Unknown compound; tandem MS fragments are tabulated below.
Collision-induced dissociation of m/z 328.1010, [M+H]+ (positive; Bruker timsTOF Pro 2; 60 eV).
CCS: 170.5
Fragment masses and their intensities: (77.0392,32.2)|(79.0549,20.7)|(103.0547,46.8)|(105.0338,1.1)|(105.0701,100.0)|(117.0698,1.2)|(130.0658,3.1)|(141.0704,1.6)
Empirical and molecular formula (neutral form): C18H17NO3S. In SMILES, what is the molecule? Cc1ccccc1CS(=O)(=O)Cc1coc(-c2ccccc2)n1. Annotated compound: 4-{[(2-methylphenyl)methanesulfonyl]methyl}-2-phenyl-1,3-oxazole.
